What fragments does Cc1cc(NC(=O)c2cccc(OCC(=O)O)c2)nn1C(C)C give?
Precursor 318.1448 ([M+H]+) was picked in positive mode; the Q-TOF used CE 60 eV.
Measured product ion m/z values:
171.080 100
109.029 33
179.037 26
200.082 24 C11H10N3O+
151.039 21 C8H7O3+
121.029 21 C7H5O2+
92.026 19 C4H2N3+
77.039 17 C6H5+
CCS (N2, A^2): 180.1
